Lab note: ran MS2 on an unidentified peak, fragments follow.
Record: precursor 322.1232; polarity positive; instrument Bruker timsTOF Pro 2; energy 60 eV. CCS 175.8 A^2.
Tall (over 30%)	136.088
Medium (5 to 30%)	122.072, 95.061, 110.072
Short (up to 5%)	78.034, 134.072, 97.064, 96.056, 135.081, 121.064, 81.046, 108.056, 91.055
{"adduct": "[M+H]+", "formula": "C15H19N3O3S", "rdbe": "8", "name": "3-[(2,5-dimethylphenoxy)methyl]-5H,6H,8H,9H-7lambda6-[1,2,4]triazolo[4,3-d][1,4]thiazepine-7,7-dione", "smiles": "Cc1ccc(C)c(OCc2nnc3n2CCS(=O)(=O)CC3)c1"}
